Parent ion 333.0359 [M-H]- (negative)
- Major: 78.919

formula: C14H15BrN4O
fragments: 78.919 Br-
groups: urea; pyridine; aryl bromide
smiles: Cc1cncc(CNC(=O)Nc2ccc(Br)c(C)n2)c1
instrument: Bruker timsTOF Pro 2
collision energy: 60 eV
ccs: 187.9
